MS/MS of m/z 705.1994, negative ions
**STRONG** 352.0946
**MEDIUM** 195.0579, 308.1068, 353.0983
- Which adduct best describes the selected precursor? [2M-H]-
- Molecular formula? C17H20ClNO5
- Fragment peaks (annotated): 308.1068 C16H19ClNO3-; 195.0579 C11H12ClO-
- Structure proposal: O=C(O)C1CN(C(=O)C2(c3ccc(Cl)cc3)CCOCC2)CCO1
- Name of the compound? 4-[4-(4-chlorophenyl)oxane-4-carbonyl]morpholine-2-carboxylic acid
- Instrument: Bruker timsTOF Pro 2
- Energy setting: 60 eV
- Collision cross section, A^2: 252.8
